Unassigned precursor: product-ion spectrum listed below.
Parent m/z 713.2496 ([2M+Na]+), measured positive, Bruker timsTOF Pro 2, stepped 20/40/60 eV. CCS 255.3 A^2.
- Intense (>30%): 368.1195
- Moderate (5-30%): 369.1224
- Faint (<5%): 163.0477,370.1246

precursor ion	C30H36F6N6NaO6+
formula	C15H18F3N3O3
groups	amide; methoxy; urea; benzene ring; trifluoromethyl
smiles	N(Cc1ccc(OC)cc1C(F)(F)F)C(=O)NCC(=O)NC1CC1
name	N-cyclopropyl-2-[({[4-methoxy-2-(trifluoromethyl)phenyl]methyl}carbamoyl)amino]acetamide
